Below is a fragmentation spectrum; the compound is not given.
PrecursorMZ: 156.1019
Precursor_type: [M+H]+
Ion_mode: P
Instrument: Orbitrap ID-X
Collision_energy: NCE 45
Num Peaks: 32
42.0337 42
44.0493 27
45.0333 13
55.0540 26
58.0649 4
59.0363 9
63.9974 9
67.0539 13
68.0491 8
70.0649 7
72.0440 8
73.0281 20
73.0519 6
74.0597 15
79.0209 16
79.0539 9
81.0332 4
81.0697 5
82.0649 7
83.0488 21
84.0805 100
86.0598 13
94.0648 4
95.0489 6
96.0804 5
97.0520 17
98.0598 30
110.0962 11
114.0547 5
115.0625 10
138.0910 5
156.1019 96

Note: [M+H]+ assumed; M = 156.1019 - 1.0073 = 155.0946 Da.
If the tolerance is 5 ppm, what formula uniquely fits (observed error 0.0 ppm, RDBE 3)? C8H13NO2
Top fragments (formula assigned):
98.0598 C5H8NO+, loss of C3H6O
84.0805 C5H10N+, loss of C3H4O2; tetrahydropyridinium (piperidine type)
55.0540 C4H7+, loss of C4H7NO2
44.0493 C2H6N+, loss of C6H8O2
42.0337 C2H4N+, loss of C6H10O2
Assign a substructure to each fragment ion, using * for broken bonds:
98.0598 *C1C2OC2C(*)N1C
Class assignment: Morpholines
Reported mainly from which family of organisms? Solanaceae
Name: Scopine; Formula: C8H13NO2; SMILES: CN1C2CC(O)CC1C1OC12
